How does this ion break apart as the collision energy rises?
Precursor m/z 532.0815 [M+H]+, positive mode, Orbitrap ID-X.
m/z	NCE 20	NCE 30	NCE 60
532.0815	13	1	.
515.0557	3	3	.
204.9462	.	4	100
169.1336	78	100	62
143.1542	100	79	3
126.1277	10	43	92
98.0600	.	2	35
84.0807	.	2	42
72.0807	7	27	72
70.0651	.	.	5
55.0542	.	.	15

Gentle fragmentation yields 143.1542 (C8H19N2+) as the main ion, while stronger fragmentation makes 204.9462 (C7H4BrF2+) the main ion.
FORMULA	C20H24BrF2N5O3S
SMILES	NC(=O)c1c(OCc2c(F)cc(Br)cc2F)nsc1NC(=O)NCCCCN1CCCC1
